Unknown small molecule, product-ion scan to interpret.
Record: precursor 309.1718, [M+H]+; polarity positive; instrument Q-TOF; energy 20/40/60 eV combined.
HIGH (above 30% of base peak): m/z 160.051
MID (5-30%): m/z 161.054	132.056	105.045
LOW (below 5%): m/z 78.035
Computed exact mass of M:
308.1637
Formula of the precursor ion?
C18H21N4O+
MS2 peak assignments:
160.051 C8H6N3O+, 132.056 C7H6N3+
m/z 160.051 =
C8H6N3O+
The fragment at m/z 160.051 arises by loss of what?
C10H15N
Which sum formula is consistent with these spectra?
C18H20N4O
IHD?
11
Detected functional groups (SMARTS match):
amide, benzene ring, pyrazole, pyrimidine
Compound:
N-(3,4-diethylphenyl)-5-methylpyrazolo[1,5-a]pyrimidine-3-carboxamide
Structure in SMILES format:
CCc1ccc(NC(=O)c2cnn3ccc(C)nc23)cc1CC
